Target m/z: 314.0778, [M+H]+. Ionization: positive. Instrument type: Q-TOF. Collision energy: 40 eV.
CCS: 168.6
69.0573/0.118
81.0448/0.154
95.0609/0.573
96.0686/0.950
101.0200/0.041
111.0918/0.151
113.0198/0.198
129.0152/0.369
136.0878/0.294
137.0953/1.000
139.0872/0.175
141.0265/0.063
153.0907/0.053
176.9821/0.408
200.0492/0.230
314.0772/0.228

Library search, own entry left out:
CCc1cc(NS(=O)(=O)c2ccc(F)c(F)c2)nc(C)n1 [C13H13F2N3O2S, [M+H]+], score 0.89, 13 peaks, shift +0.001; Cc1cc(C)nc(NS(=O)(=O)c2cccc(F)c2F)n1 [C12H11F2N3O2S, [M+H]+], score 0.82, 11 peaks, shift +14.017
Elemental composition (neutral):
C13H13F2N3O2S
Does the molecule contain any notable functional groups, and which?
sulfonamide, benzene ring, pyrimidine, aryl fluoride
Structural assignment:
CCc1cc(NS(=O)(=O)c2ccc(F)cc2F)nc(C)n1
